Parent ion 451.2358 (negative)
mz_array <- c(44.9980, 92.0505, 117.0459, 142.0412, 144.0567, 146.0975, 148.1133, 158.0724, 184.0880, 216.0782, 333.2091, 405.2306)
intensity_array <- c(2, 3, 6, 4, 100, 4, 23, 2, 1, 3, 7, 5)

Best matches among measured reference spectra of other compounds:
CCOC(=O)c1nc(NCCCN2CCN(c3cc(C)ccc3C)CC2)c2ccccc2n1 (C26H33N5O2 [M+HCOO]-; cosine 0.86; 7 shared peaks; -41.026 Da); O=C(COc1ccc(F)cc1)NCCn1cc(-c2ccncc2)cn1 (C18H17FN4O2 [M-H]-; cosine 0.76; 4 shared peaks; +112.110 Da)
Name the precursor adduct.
[M+HCOO]-
Which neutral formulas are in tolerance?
C16H32ClFN8O (+1.1 ppm), C24H30N4O2 (+1.8 ppm), C23H35ClN2O2 (-2.7 ppm), C16H35ClN8S (-4.4 ppm); 28 CHNOPSFCl formulas within 5 ppm
What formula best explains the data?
C24H30N4O2
Fragment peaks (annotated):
405.2306 C24H29N4O2-, 333.2091 C21H25N4-, 148.1133 C10H14N-, 146.0975 C10H12N-, 144.0567 C8H6N3-
Annotation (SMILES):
CCCCN(CCCNc1nc(C(=O)OCC)nc2ccccc12)c1ccccc1
Which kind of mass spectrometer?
Orbitrap ID-X
Energy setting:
NCE 60%
